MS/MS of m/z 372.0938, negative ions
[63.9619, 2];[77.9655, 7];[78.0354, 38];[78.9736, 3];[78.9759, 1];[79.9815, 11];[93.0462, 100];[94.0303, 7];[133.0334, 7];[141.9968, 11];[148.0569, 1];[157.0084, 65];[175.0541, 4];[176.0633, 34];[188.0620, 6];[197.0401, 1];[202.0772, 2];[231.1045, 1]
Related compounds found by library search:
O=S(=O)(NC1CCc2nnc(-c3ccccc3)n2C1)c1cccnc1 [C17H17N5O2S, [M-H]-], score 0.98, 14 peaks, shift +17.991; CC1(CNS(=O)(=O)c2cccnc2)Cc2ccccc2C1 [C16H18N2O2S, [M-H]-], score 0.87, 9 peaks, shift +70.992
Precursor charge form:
[M-H]-
Formulas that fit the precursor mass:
C17H16FN5O2S (+0.5 ppm), C22H13F2N3O (-4.3 ppm), C9H20F5N5OS2 (-5.0 ppm), C16H18ClF6N (-5.7 ppm); 118 CHNOPSFCl formulas within 10 ppm
Best-fit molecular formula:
C17H16FN5O2S
Assigned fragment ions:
157.0084 C5H5N2O2S-; 93.0462 C5H5N2-; 78.0354 C5H4N-
Identify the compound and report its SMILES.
O=S(=O)(NC1CCc2nnc(-c3ccc(F)cc3)n2C1)c1cccnc1
MS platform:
Bruker timsTOF Pro 2
CE:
60 eV
CCS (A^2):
184.8
